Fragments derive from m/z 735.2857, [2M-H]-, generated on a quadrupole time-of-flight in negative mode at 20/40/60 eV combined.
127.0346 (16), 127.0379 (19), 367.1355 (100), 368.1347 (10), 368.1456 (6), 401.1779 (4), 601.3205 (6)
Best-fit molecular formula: C20H18F2N4O
What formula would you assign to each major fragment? 127.0346 C7H5F2-
Name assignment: 2,6-difluoro-4-methyl-N-(4-{5H,6H,7H,8H-[1,2,4]triazolo[4,3-a]pyridin-3-yl}phenyl)benzamide
Molecular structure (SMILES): c1cc(NC(=O)c2c(F)cc(C)cc2F)ccc1-c1nnc2n1CCCC2
